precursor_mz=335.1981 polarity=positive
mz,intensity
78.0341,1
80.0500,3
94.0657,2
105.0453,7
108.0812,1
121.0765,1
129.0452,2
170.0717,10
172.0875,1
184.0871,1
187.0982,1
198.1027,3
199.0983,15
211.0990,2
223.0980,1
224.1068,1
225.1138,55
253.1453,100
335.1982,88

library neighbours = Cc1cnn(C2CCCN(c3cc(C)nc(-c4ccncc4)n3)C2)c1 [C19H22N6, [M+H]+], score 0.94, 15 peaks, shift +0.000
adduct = [M+H]+
formula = C19H22N6
fragments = 253.1453 C15H17N4+; 225.1138 C13H13N4+; 199.0983 C11H11N4+; 198.1027 C12H12N3+; 170.0717 C10H8N3+; 105.0453 C6H5N2+; 80.0500 C5H6N+
name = 4-methyl-6-[3-(4-methyl-1H-pyrazol-1-yl)piperidin-1-yl]-2-(pyridin-3-yl)pyrimidine
smiles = Cc1cnn(C2CCCN(c3cc(C)nc(-c4cccnc4)n3)C2)c1
instrument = Bruker timsTOF Pro 2
collision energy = 20/40/60 eV combined
ccs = 179.9
